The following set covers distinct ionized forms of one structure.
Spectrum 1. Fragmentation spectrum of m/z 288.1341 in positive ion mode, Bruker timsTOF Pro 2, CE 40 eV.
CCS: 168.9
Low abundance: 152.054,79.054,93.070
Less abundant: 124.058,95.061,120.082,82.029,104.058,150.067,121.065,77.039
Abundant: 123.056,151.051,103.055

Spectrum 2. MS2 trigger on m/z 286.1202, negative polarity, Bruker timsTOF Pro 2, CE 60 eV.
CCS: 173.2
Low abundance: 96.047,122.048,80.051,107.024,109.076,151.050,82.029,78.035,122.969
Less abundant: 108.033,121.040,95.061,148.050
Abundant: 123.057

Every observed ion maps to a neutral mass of 287.1268 from 288.1341 as [M+H]+; 287.1275 from 286.1202 as [M-H]-.
Formula	C15H17N3O3
Fragments	from the [M-H]- precursor, 148.050 C7H6N3O-; 123.057 C6H7N2O-; 121.040 C6H5N2O-; 108.033 C5H4N2O-; 95.061 C5H7N2-
Smiles	Cc1nc(C(=O)NC(CO)c2ccccc2)c(=O)[nH]c1C
Name	N-(2-hydroxy-1-phenylethyl)-5,6-dimethyl-3-oxo-3,4-dihydropyrazine-2-carboxamide
